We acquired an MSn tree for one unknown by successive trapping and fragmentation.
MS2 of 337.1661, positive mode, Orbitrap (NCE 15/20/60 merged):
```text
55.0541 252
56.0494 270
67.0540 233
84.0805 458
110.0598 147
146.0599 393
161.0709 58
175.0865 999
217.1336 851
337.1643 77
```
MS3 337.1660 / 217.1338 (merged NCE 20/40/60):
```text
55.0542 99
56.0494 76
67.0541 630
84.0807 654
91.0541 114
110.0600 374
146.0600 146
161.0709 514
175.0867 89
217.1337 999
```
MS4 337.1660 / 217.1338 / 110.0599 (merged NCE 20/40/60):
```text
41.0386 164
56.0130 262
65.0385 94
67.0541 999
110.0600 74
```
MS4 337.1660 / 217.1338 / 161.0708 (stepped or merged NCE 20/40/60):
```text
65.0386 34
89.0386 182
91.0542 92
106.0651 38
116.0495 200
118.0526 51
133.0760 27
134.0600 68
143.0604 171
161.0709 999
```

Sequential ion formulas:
C19H21N4O2+, minus C6H4N2O gives C13H17N2O+, minus C7H9N gives C6H8NO+
C19H21N4O2+, minus C6H4N2O gives C13H17N2O+, minus C4H8 gives C9H9N2O+
1. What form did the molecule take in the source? [M+H]+
2. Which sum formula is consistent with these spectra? C19H20N4O2
3. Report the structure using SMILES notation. C1(Oc2ncccc2C#N)CCN(C(=O)Nc2cccc(C)c2)CC1
